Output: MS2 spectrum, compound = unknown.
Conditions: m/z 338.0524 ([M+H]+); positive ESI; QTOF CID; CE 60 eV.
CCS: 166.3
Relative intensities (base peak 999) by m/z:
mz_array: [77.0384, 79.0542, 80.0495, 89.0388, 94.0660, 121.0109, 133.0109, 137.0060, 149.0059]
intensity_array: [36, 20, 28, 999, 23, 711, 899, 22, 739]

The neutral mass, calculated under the [M+H]+ assumption, is 338.0524 - 1.0073 = 337.0451 Da.
101 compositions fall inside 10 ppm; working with C15H15NO4S2 (+2.6 ppm; RDBE 9).
So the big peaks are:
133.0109 C8H5S+, loss of C7H11NO4S
89.0388 C7H5+, loss of C8H11NO4S2
77.0384 C6H5+, loss of C9H11NO4S2; phenyl
Assign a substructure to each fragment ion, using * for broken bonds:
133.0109 *c1csc2ccccc12
The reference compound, C12CCC(CC1C(=O)O)N2S(=O)(=O)c1csc2ccccc12, has the formula C15H15NO4S2.
